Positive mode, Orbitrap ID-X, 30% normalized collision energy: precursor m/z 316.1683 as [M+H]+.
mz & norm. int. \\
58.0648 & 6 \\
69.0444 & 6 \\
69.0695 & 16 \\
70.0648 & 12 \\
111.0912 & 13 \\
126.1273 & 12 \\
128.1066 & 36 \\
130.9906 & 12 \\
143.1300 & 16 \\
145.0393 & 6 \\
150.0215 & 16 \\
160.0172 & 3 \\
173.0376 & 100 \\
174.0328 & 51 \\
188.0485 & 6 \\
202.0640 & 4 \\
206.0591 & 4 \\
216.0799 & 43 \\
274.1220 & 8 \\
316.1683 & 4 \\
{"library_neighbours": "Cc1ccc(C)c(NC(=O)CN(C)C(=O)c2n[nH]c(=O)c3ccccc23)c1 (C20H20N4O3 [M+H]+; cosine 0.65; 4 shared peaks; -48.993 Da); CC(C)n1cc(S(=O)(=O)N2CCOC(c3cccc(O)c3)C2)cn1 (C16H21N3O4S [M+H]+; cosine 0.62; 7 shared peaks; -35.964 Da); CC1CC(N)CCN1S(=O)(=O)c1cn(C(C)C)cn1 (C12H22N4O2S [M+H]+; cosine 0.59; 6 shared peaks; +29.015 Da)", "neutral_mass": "315.1617", "formula": "C14H25N3O3S", "groups": "sulfonamide; pyrazole", "smiles": "CC(C)C1CN(S(=O)(=O)c2cnn(C(C)C)c2)CCCO1"}
